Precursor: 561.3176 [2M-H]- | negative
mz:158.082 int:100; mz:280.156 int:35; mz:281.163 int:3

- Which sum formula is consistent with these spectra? C15H23NO4
- MS2 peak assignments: 280.156 C15H22NO4-; 158.082 C7H12NO3-
- List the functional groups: carboxylic acid; amide
- Structural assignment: O=C(O)CN(C(=O)CC1=CCCCC1)C1CCOCC1
- Instrument: Bruker timsTOF Pro 2
- CE: 40 eV
- Collision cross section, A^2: 239.9
